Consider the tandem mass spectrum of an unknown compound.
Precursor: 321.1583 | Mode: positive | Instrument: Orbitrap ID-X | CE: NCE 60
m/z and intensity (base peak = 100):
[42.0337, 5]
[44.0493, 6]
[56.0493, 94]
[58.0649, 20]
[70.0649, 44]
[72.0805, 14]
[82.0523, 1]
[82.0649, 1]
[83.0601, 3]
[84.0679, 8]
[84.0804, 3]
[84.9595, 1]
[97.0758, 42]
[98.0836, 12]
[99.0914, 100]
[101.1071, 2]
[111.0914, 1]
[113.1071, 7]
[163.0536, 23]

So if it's [M+H]+, the molecule itself is 321.1583 - 1.0073 = 320.1510 Da.
Accurate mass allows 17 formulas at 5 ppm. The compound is C12H24N4O4S (-2.5 ppm, 3 rings plus double bonds).
Annotated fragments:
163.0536 C5H11N2O2S+, loss of C7H14N2O2
99.0914 C5H11N2+, loss of C7H14N2O4S
98.0836 C5H10N2+, loss of C7H15N2O4S
97.0758 C5H9N2+, loss of C7H16N2O4S
84.0679 C4H8N2+, loss of C8H17N2O4S
72.0805 C4H10N+, loss of C8H15N3O4S
70.0649 C4H8N+, loss of C8H17N3O4S
58.0649 C3H8N+, loss of C9H17N3O4S
56.0493 C3H6N+, loss of C9H19N3O4S
The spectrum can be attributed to 2-{4-[(4-methylpiperazin-1-yl)sulfonyl]piperazin-1-yl}propanoic acid, C12H24N4O4S, CC(C(=O)O)N1CCN(S(=O)(=O)N2CCN(C)CC2)CC1.
